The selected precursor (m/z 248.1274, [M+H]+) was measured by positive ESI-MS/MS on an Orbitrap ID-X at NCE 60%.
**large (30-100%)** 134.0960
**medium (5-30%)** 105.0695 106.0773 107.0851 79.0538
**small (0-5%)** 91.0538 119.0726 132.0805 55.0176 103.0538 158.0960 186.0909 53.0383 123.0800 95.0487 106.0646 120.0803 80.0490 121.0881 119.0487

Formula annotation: C14H17NO3
Elucidated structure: Cc1ccc(N2CC(C(=O)O)CCC2=O)cc1C
